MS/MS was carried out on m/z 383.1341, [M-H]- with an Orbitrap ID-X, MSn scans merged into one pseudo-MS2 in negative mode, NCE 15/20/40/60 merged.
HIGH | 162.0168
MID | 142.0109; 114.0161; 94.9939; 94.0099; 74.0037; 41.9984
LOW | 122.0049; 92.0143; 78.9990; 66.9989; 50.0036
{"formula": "C17H19F3N4O3", "smiles": "O=C(NCCOc1ncccc1C(F)(F)F)c1n[nH]c2c1CC(C)OC2C"}
